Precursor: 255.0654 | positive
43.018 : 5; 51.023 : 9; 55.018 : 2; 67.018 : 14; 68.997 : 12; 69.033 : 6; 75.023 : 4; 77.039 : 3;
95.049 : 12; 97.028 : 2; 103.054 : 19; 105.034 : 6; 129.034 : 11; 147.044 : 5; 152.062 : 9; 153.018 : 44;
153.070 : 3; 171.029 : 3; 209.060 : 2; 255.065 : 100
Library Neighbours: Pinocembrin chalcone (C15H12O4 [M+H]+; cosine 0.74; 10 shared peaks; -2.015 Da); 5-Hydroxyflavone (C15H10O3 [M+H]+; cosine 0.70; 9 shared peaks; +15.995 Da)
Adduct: [M+H]+
Formula: C15H10O4
Class: Flavonoids / Flavones
Groups: phenol; benzene ring
Name: chrysin
Smiles: O=c1cc(-c2ccccc2)oc2cc(O)cc(O)c12
Reported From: Scutellaria baicalensis, Scutellaria lateriflora, among others
Instrument: Orbitrap ID-X, MSn scans merged into one pseudo-MS2
Collision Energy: stepped or merged NCE 20/40/60
